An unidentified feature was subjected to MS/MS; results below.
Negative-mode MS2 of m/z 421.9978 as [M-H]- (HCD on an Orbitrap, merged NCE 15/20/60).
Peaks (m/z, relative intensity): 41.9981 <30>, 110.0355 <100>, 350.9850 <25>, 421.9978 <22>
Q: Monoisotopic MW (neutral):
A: 423.0057
Q: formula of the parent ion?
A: C17H11Cl3N5O2-
Q: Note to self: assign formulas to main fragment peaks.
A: 350.9850 C17H5Cl2N4O-, 110.0355 C4H4N3O-, 41.9981 CNO-
Q: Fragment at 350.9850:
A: C17H5Cl2N4O-
Q: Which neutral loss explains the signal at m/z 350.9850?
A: ClH6NO
Q: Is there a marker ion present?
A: 41.9981 = cyanate
Q: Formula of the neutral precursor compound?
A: C17H12Cl3N5O2
Q: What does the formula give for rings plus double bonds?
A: 13
Q: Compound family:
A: Benzophenones
Q: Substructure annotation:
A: amide, ketone, benzene ring, aryl chloride
Q: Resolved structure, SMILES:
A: c1cc(C(=O)c2c(Cl)cc(Cn3nnc(C(N)=O)c3N)cc2Cl)ccc1Cl
Q: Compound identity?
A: Carboxyamidotriazole
